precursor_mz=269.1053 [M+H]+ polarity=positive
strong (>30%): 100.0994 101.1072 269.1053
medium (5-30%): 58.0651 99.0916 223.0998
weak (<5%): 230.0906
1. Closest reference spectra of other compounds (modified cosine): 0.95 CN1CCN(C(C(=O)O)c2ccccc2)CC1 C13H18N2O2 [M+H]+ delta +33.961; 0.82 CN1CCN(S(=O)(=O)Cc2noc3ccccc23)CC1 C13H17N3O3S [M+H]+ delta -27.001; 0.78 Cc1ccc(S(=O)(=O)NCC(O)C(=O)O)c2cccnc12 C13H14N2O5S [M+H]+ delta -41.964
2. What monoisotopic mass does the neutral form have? 268.0979
3. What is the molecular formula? C13H17ClN2O2
4. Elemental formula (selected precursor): C13H18ClN2O2+
5. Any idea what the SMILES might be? CN1CCN(C(C(=O)O)c2cccc(Cl)c2)CC1
6. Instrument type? Orbitrap ID-X
7. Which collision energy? NCE 20%
